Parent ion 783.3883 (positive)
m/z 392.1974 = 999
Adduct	[2M+H]+
Formula	C23H25N3O3
Fragments	392.1974 C23H26N3O3+
Instrument	Bruker timsTOF Pro 2
Collision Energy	20 eV
Ccs	274.0
